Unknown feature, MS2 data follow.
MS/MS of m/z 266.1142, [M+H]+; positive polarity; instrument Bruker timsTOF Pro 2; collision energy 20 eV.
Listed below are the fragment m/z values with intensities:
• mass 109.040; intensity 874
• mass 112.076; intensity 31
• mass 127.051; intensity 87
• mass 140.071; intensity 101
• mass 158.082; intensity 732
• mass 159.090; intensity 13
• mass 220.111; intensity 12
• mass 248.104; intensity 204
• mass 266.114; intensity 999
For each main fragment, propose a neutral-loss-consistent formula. 248.104 C12H14N3O3+, 158.082 C7H12NO3+, 140.071 C7H10NO2+, 112.076 C6H10NO+, 109.040 C5H5N2O+
What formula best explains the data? C12H15N3O4
Substructure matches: carboxylic acid; amide; pyrrolidine; imidazole
Candidate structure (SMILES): Cc1[nH]cnc1C(=O)N1CC2COCC2(C(=O)O)C1
Compound: rac-(3aR,6aR)-5-(5-methyl-1H-imidazole-4-carbonyl)-hexahydro-1H-furo[3,4-c]pyrrole-3a-carboxylic acid
